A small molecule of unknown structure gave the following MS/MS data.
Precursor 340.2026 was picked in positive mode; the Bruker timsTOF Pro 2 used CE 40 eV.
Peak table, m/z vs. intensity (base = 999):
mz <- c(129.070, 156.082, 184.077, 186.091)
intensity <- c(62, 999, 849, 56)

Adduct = [M+H]+
Neutral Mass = 339.1947
Precursor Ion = C20H26N3O2+
Fragments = 186.091 C12H12NO+; 184.077 C12H10NO+; 156.082 C11H10N+
Formula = C20H25N3O2
Rdbe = 10
Groups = amide, benzene ring, pyridine, piperidine
Smiles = CCC(=O)NC1CCCN(C(=O)c2cc3cc(C)ccc3nc2C)C1
